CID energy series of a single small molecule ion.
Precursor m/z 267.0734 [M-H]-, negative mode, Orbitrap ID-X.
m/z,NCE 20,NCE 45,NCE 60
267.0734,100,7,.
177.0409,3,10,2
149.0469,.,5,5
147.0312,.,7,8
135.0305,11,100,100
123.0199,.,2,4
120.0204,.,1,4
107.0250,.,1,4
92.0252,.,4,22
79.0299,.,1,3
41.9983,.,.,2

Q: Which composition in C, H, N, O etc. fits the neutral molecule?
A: C10H12N4O5
Q: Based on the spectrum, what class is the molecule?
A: Pyrazolo3,4-dpyrimidine glycosides
Q: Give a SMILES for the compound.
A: OCC1OC(n2ncc3c(O)ncnc32)C(O)C1O
